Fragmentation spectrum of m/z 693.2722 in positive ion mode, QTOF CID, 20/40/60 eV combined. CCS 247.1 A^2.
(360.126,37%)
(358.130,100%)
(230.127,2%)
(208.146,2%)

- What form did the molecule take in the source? [2M+Na]+
- Give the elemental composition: C17H22ClN3O2
- Proposed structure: c1(C(=O)NCC(CC)Oc2ccccc2Cl)c(C)nn(C)c1C
